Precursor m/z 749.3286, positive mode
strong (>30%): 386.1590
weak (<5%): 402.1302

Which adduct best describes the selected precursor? [2M+Na]+. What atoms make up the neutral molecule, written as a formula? C20H21N5O2. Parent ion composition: C40H42N10NaO4+. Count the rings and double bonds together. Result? 13. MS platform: Bruker timsTOF Pro 2. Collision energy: 40 eV. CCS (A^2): 261.3.
